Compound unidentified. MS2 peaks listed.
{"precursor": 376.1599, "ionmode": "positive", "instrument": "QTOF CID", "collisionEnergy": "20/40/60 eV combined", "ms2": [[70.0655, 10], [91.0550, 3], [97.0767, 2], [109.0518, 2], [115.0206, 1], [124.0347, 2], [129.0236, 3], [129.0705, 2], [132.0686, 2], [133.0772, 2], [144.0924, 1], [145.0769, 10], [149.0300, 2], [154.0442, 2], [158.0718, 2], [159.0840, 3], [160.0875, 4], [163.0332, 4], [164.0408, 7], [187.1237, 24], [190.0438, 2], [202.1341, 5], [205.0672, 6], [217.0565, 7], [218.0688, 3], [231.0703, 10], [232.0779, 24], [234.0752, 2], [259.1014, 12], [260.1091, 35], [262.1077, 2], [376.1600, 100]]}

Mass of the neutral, [M+H]+ basis: 376.1599 - 1.0073 = 375.1526 Da
How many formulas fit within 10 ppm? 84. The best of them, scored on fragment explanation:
C21H21N5S +2.3 ppm, 96%
C20H26ClN3S -2.6 ppm, 93%
C19H23FN3O2P +3.8 ppm, 89%
C13H25N7O2S2 +4.0 ppm, 92%
Best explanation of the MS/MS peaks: C21H21N5S (+2.3 ppm, RDBE 14).
Fragments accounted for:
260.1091 C13H16N4S+, loss of C8H6N
259.1014 C13H15N4S+, loss of C8H7N
232.0779 C11H12N4S+, loss of C10H10N
231.0703 C11H11N4S+, loss of C10H11N
70.0655 C4H8N+, loss of C17H14N4S; pyrrolinium (proline/pyrrolidine immonium)
Fragment-to-structure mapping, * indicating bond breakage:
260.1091 *Sc1nnc(N2CCCC2)n1-c1ccc(C)cc1
259.1014 *Sc1nnc(N2CCCC2)n1-c1ccc(C)cc1
70.0655 *N1CCCC1
Note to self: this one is Cc1ccc(-n2c(SCc3cccc(C#N)c3)nnc2N2CCCC2)cc1, C21H21N5S.
Positional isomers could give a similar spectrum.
